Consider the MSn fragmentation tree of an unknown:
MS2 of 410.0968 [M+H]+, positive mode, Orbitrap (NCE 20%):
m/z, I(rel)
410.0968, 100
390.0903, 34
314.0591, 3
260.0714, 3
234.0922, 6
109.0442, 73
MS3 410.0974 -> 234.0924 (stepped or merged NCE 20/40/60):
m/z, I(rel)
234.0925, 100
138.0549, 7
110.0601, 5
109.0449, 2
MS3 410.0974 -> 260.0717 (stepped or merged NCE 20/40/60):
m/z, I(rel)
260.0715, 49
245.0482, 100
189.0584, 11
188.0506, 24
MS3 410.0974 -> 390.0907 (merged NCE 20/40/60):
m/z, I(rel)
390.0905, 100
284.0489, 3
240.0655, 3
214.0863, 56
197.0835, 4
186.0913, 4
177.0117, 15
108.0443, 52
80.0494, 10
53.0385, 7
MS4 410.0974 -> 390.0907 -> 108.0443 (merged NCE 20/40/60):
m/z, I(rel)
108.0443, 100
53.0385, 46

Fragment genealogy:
C21H17FN3O3S+ -(C8H4N2OS)-> C13H13FNO2+
C21H17FN3O3S+ -(C7H6N2S)-> C14H11FNO3+
C21H17FN3O3S+ -(FH)-> C21H16N3O3S+ -(C15H10N2O2S)-> C6H6NO+
formula: C21H16FN3O3S
smiles: Cn1cc(OCc2ccc(F)cc2)c(=O)cc1C(=O)Nc1nc2ccccc2s1
